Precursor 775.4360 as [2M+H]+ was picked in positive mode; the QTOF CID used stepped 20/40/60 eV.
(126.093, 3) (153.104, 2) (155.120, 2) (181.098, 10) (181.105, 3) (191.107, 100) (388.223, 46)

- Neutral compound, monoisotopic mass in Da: 387.2158
- Which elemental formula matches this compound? C21H29N3O4
- Which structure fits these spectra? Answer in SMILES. C=CCc1cc(CNC(=O)N2CCCC3C(=O)N(C)CC32)cc(OC)c1OC
